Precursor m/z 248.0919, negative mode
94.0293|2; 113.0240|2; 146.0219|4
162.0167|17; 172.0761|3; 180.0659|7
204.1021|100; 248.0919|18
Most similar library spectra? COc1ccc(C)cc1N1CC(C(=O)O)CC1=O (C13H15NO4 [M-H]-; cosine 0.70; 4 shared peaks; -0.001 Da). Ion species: [M-H]-. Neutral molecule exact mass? 249.1001. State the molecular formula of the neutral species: C13H15NO4. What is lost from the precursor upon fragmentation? CO2 (carbon dioxide) to 204.1021. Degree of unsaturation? 7. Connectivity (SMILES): COc1ccccc1N1CC(C(=O)O)CCC1=O. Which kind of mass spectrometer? Orbitrap ID-X. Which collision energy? NCE 20.
